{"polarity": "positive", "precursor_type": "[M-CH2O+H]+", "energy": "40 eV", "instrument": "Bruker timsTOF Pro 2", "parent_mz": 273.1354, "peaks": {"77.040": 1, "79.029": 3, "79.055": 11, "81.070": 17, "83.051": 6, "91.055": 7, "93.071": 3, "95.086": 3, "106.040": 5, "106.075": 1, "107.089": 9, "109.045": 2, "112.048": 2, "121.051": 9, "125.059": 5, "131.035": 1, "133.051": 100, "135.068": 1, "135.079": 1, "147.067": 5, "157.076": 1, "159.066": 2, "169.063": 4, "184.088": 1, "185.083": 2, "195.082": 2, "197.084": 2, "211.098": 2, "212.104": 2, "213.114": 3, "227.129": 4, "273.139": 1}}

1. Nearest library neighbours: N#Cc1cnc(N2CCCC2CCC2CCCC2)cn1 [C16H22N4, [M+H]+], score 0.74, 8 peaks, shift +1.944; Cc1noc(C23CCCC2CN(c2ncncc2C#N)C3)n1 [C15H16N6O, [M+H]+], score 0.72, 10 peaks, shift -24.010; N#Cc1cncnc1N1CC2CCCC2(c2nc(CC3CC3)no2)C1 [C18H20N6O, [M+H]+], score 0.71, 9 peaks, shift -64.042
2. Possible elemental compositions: C7H20ClFN8O2 (+1.7 ppm), C15H18N4O3 (+2.6 ppm), C12H22ClF3N2O (+4.7 ppm), C11H24ClFN2O4 (-7.2 ppm), C10H24F2N4S2 (-7.8 ppm); 32 CHNOPSFCl formulas within 10 ppm
3. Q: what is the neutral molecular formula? C15H18N4O3
4. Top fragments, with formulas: 133.051 C6H5N4+, 121.051 C5H5N4+, 91.055 C7H7+, 81.070 C6H9+, 79.055 C6H7+
5. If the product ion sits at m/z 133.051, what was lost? C8H12O2
6. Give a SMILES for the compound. N#Cc1cncnc1N1CCC(C2CCC(C(=O)O)O2)CC1
7. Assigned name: (2R,5S)-5-[1-(5-cyanopyrimidin-4-yl)piperidin-4-yl]oxolane-2-carboxylic acid
